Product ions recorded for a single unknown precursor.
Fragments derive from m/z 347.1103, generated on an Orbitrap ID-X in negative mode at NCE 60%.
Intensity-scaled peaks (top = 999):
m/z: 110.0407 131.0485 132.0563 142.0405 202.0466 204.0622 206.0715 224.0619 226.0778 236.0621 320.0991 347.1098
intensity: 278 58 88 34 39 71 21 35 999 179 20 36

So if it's [M-H]-, the molecule itself is 347.1103 + 1.0073 = 348.1176 Da.
Accurate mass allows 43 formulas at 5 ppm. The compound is C20H14F2N4 (-3.1 ppm, 15 rings plus double bonds).
Taking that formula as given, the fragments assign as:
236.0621 C14H7FN3-, loss of C6H6FN
142.0405 C8H4N3-, loss of C12H9F2N
110.0407 C6H5FN-, loss of C14H8FN3
So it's Fc1ccc(Nc2nc3ccccc3nc2Nc2ccc(F)cc2)cc1, which fits C20H14F2N4.
